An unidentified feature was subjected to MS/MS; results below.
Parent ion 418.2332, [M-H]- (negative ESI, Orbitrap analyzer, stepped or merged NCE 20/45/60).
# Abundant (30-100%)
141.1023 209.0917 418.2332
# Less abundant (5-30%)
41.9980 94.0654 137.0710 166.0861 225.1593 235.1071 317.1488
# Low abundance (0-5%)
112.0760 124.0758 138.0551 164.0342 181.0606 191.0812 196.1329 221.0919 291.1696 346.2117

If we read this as [M-H]-, the neutral should be 418.2332 + 1.0073 = 419.2405 Da.
There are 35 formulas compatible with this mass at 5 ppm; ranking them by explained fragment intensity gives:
C15H30FN9O4 0.0 ppm, 100%
C16H34N7O4P -1.2 ppm, 100%
C22H33N3O5 -3.7 ppm, 100%
Parsimony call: C22H33N3O5 (-3.7 ppm, RDBE 8) beats C15H30FN9O4, which covers the fragments equally but needs more heteroatom kinds.
Which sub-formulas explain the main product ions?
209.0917 C10H13N2O3-, loss of C12H19NO2
166.0861 C9H12NO2-, loss of C13H20N2O3
141.1023 C7H13N2O-, loss of C15H19NO4
137.0710 C7H9N2O-, loss of C15H23NO4
41.9980 CNO-, loss of C21H32N2O4; cyanate
This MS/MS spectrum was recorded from CCOC(=O)c1c(C)[nH]c(C(=O)N2CCC(CC(=O)NCC3CCCO3)CC2)c1C, which has the formula C22H33N3O5.
